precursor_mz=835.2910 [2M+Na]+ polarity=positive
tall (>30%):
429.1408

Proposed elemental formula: C21H21F3N2O3
Instrument: Bruker timsTOF Pro 2
CE: 60 eV
CCS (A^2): 284.1
